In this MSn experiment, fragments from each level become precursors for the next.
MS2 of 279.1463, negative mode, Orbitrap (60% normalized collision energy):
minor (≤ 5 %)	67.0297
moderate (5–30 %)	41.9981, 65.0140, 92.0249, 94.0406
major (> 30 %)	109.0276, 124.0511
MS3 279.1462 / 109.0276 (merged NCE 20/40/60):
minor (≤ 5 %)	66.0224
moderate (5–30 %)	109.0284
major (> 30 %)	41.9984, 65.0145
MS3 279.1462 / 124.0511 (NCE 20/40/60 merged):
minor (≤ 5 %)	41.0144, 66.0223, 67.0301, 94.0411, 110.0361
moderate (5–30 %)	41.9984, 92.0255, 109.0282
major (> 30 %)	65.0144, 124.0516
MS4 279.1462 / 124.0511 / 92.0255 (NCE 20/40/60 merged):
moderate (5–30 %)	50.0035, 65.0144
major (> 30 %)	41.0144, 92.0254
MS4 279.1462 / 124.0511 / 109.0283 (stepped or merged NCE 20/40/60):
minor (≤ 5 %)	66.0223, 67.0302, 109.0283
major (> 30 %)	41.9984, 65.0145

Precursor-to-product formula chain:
C13H19N4O3-, minus C9H16NO2 gives C4H3N3O-
C13H19N4O3-, minus C8H13NO2 gives C5H6N3O-, minus CH4O gives C4H2N3-
C13H19N4O3-, minus C8H13NO2 gives C5H6N3O-, minus CH3 gives C4H3N3O-
1. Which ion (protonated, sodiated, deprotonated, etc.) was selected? [M-H]-
2. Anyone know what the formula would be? C13H20N4O3
3. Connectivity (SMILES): COc1nccc(NC(=O)NC2CCOC(C)(C)C2)n1
